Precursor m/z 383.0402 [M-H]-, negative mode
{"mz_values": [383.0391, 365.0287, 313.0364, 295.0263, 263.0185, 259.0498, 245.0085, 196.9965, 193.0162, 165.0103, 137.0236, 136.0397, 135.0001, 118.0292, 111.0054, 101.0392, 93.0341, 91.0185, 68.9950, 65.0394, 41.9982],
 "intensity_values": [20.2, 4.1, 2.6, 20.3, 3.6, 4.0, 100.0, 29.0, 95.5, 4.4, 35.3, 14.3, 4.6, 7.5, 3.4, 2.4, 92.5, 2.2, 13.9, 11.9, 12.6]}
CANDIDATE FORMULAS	C15H14ClF5N2S (-3.0 ppm), C17H12ClF3N2O3 (-3.6 ppm), C9H13ClF4N4O6 (+3.9 ppm); 109 CHNOPSFCl formulas within 5 ppm
FORMULA	C17H12ClF3N2O3
RDBE	11
NAME	[3-(4-chlorophenyl)-5-hydroxy-5-(trifluoromethyl)-4H-pyrazol-1-yl]-(2-hydroxyphenyl)methanone
SMILES	O=C(c1ccccc1O)N1N=C(c2ccc(Cl)cc2)CC1(O)C(F)(F)F
INSTRUMENT	Orbitrap ID-X, MSn scans merged into one pseudo-MS2
COLLISION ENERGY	merged NCE 20/30/40/60
